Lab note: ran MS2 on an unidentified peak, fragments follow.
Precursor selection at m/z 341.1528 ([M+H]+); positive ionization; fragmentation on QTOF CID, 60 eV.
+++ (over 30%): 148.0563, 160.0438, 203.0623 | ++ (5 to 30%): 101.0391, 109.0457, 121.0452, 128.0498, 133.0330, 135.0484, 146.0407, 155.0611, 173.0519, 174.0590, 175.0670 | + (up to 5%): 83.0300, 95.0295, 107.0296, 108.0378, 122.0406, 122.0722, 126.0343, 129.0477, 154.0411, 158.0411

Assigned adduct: [M+H]+. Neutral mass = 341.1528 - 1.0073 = 340.1455 Da.
Elemental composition C17H17FN6O (+2.2 ppm, RDBE 12), picked from 59 formulas within 10 ppm.
Annotated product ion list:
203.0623 C11H8FN2O+, loss of C6H10N4
175.0670 C10H8FN2+, loss of C7H10N4O
174.0590 C10H7FN2+, loss of C7H11N4O
173.0519 C10H6FN2+, loss of C7H12N4O
160.0438 C9H5FN2+, loss of C8H13N4O
146.0407 C9H5FN+, loss of C8H13N5O
109.0457 C7H6F+, loss of C10H12N6O; fluorobenzyl
108.0378 C7H5F+, loss of C10H13N6O
The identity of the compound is Cc1cc(F)ccc1-n1ccc(C(=O)NCc2nncn2C2CC2)n1, formula C17H17FN6O.
